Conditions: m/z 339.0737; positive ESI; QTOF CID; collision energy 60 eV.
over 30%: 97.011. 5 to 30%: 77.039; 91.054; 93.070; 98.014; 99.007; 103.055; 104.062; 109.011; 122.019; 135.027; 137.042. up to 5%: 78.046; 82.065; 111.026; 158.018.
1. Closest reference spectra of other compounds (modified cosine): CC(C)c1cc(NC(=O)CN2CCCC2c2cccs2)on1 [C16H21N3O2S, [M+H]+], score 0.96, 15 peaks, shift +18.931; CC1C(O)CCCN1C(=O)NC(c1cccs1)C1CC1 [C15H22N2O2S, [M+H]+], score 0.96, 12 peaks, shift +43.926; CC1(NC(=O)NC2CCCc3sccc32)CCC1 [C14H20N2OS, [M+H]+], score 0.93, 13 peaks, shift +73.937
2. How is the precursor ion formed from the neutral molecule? [M+H]+
3. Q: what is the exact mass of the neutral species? 338.0656
4. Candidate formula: C16H16ClFN2OS
5. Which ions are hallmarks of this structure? 77.039 = phenyl
6. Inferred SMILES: O=C(CN1CCCC1c1cccs1)Nc1ccc(F)cc1Cl
7. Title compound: N-(2-chloro-4-fluorophenyl)-2-[2-(thiophen-2-yl)pyrrolidin-1-yl]acetamide
